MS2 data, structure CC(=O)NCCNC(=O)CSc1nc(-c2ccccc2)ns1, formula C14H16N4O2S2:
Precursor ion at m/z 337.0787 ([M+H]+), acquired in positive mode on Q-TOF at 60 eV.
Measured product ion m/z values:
- +++ (30-100%): 76.9521; 86.0603; 103.9628; 104.0495; 116.0172; 136.0214
- ++ (5-30%): 77.0387; 88.0223; 115.0331; 135.0142; 142.0188; 163.0317
Collision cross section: 178.2
